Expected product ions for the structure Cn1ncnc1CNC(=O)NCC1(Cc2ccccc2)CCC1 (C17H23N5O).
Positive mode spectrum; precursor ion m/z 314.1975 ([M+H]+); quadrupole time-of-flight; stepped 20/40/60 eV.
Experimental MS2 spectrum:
84.056/479 "C3H6N3+";
91.055/166 "C7H7+";
96.056/644 "C4H6N3+";
113.083/1000 "C4H9N4+";
139.063/254 "C5H7N4O+";
174.038/140;
176.143/41 "C12H18N+";
202.032/127;
314.199/22 "C17H24N5O+"
CCS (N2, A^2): 174.7
